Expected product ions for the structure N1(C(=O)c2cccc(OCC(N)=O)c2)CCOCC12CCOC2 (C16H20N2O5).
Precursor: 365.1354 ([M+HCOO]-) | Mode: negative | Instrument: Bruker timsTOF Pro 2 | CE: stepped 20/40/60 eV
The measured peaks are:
Big peaks (over 30%): [319.130 [C16H19N2O5-] / 261.125 [C14H17N2O3-]]
Mid-size peaks (5 to 30%): [262.109 [C14H16NO4-] / 136.041 [C7H6NO2-]]
